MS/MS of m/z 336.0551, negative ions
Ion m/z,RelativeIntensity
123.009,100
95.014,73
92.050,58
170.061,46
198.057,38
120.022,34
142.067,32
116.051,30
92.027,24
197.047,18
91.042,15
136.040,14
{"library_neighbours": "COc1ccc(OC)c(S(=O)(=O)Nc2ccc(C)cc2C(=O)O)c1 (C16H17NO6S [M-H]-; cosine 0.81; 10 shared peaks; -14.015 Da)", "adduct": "[M-H]-", "neutral_mass": "337.0620", "candidate_formulas": "C15H15NO6S (+1.1 ppm), C8H19Cl2FN5O2P (-4.1 ppm), C11H14F2N3O5P (-4.6 ppm), C13H9F6N3O (-7.7 ppm), C11H17ClN3O5P (+8.7 ppm); 93 CHNOPSFCl formulas within 10 ppm", "formula": "C15H15NO6S", "class": "Benzene and substituted derivatives", "groups": "carboxylic acid; methoxy; aniline nitrogen; sulfonamide; benzene ring", "smiles": "COc1ccc(OC)c(S(=O)(=O)Nc2cccc(C(=O)O)c2)c1", "name": "3-(2,5-dimethoxybenzenesulfonamido)benzoic acid", "instrument": "Bruker timsTOF Pro 2", "collision_energy": "60 eV", "ccs": "172.6"}
